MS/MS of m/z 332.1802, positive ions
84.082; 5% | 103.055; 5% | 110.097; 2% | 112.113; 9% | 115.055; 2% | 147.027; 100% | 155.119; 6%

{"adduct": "[M+H]+", "candidate_formulas": "C18H25N3OS (+3.3 ppm), C14H25N3O6 (-4.3 ppm), C8H23F2N9OS (+4.5 ppm); 34 CHNOPSFCl formulas within 10 ppm", "formula": "C18H25N3OS", "precursor_ion": "C18H26N3OS+", "rdbe": "8", "smiles": "CCN1CCC(NC(=O)N(C)Cc2csc3ccccc23)CC1", "instrument": "Bruker timsTOF Pro 2", "collision_energy": "60 eV", "ccs": "175.4"}
